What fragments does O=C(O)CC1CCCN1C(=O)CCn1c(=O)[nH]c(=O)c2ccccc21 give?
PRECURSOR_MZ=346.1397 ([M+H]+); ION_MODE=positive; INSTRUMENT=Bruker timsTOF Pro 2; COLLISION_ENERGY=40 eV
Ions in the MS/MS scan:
132.0451:100
175.0510:75
163.0509:47
124.0766:40
217.0614:36
130.0871:15
70.0657:12
166.0870:9
189.0658:6
146.0248:2
